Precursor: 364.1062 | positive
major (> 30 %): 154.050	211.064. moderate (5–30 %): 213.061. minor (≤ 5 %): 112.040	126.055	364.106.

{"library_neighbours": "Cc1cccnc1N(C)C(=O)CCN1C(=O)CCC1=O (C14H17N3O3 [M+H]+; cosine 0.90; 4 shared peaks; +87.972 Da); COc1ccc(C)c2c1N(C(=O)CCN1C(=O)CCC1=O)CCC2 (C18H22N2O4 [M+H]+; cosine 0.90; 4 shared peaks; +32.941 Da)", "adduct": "[M+H]+", "neutral_mass": "363.0986", "formula": "C17H18ClN3O4", "groups": "amide, lactam, imide, benzene ring, aryl chloride", "smiles": "O=C(CCN1C(=O)CCC1=O)Nc1cc(N2CCCC2=O)ccc1Cl", "instrument": "Bruker timsTOF Pro 2", "collision_energy": "20 eV", "ccs": "177.0"}
